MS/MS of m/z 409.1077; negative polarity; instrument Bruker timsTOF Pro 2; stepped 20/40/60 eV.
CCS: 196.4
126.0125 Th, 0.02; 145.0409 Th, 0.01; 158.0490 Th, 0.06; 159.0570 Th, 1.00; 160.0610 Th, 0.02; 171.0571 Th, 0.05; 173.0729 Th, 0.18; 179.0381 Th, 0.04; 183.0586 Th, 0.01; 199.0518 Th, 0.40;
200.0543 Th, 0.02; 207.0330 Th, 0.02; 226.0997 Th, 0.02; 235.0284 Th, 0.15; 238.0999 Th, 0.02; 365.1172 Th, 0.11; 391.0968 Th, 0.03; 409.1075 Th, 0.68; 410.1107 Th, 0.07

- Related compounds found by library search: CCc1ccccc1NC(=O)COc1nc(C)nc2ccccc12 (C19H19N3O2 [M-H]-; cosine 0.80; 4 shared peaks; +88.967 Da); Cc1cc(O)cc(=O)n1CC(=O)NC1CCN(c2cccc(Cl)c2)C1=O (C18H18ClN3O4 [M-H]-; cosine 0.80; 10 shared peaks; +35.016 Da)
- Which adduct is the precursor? [M-H]-
- Formulas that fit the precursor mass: C21H19ClN4O3 (+1.0 ppm), C14H29F2O5PS2 (-3.0 ppm), C13H24Cl2N8OS (-5.1 ppm), C14H24ClFN6OS2 (+5.9 ppm), C18H22F4O4S (-6.1 ppm); 217 CHNOPSFCl formulas within 10 ppm
- Elemental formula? C21H19ClN4O3
- State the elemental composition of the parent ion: C21H18ClN4O3-
- Canonical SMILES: Cc1nc2ccccc2c(=O)n1CC(=O)NC1CCN(c2ccc(Cl)cc2)C1=O
